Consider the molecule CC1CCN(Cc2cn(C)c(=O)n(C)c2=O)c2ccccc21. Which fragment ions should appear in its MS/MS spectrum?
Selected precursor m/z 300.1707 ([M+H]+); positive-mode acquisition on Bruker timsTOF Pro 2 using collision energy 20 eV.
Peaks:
strong (>30%): 153.0667
medium (5-30%): 300.1714 160.1125 96.0452
